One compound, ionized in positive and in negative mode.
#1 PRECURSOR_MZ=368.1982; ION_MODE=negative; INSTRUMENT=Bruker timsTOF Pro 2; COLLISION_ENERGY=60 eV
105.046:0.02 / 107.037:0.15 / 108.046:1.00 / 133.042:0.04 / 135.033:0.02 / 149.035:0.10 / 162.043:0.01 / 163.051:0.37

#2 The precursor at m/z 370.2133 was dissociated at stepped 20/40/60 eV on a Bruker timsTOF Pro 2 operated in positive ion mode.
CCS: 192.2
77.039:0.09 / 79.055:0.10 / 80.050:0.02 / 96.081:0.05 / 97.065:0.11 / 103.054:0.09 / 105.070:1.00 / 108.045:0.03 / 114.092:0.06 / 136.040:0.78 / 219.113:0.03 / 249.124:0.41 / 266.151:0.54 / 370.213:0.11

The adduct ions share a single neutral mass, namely 369.2055 from 368.1982 as [M-H]-, 369.2060 from 370.2133 as [M+H]+.
1. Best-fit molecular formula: C21H27N3O3
2. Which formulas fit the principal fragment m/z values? from the [M+H]+ precursor, 266.151 C13H20N3O3+; 249.124 C13H17N2O3+; 136.040 C7H6NO2+; 105.070 C8H9+; 97.065 C6H9O+
3. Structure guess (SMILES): C(NC(=O)c1c[nH]c(=O)cc1C)C1(NC(C)c2ccccc2)CCOCC1
